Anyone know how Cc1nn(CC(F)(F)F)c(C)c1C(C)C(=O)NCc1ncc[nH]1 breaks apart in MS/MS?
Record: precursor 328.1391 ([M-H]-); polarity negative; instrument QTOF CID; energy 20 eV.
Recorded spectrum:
96.0572 | 9%; 208.0903 | 16%; 228.0962 | 84%; 248.1021 | 58%; 288.1264 | 4%; 308.1344 | 100%; 328.1390 | 12%
Collision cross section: 171.8
